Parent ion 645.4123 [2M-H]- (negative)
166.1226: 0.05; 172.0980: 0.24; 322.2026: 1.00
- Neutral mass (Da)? 323.2097
- Molecular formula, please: C18H29NO4
- Formula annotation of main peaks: 322.2026 C18H28NO4-, 172.0980 C8H14NO3-, 166.1226 C10H16NO-
- Candidate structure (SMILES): CC1(C)CCC(=CC(=O)NCC(C(=O)O)C2CCOCC2)CC1
- Which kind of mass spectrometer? Bruker timsTOF Pro 2
- Which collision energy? stepped 20/40/60 eV
- CCS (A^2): 259.6
